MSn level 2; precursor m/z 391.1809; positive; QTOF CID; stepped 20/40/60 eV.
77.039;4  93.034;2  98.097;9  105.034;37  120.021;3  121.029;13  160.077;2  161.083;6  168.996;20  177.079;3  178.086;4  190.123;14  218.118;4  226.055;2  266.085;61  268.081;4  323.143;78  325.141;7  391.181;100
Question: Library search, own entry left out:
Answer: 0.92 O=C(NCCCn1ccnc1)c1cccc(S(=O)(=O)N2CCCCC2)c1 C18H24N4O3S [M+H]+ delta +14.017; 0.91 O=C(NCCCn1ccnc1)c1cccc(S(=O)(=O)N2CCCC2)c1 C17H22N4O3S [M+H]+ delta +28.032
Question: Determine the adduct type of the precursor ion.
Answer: [M+H]+
Question: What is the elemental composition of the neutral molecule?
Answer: C19H26N4O3S
Question: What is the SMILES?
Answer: O=C(NCCCn1ccnc1)c1cccc(S(=O)(=O)N2CCCCCC2)c1
